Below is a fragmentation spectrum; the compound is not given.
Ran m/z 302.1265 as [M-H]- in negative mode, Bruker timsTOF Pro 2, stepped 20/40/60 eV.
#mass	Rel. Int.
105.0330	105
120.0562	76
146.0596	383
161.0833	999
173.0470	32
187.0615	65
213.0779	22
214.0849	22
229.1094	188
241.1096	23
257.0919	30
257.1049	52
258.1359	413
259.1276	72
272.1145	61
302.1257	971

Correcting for [M-H]-, the parent compound comes out at 302.1265 + 1.0073 = 303.1338 Da.
Considering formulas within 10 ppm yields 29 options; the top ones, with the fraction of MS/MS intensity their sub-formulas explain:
C7H23ClN7O2P -0.5 ppm, 82%
C14H17N5O3 +2.1 ppm, 94%
C9H18ClN9O +4.9 ppm, 73%
C9H15F2N9O -9.9 ppm, 71%
Of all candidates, C14H17N5O3 explains the product ions best (+2.1 ppm, RDBE 9).
Annotated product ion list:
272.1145 C13H14N5O2-, loss of formaldehyde (CH2O)
258.1359 C13H16N5O-, loss of carbon dioxide (CO2)
257.1049 C13H13N4O2-, loss of formamide (or NH3 + CO) (CH3NO)
229.1094 C12H13N4O-, loss of C2H3NO2
187.0615 C9H7N4O-, loss of C5H9NO2
173.0470 C8H5N4O-, loss of C6H11NO2
161.0833 C8H9N4-, loss of C6H7NO3
Substructures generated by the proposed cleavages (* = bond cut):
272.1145 *CC(C)(NC(=O)Nc1cnc2c(c1)c(C)nn2C)C(*)=O
258.1359 *CCC(*)(C)NC(=O)Nc1cnc2c(c1)c(C)nn2C
187.0615 *C(=O)Nc1cnc2c(c1)c(C)nn2C
161.0833 *Nc1cnc2c(c1)c(C)nn2C
The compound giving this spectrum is 3-{1,3-dimethyl-1H-pyrazolo[3,4-b]pyridin-5-yl}-1-(3-methyl-2-oxooxolan-3-yl)urea, C14H17N5O3, SMILES Cc1nn(C)c2ncc(NC(=O)NC3(C)CCOC3=O)cc12.
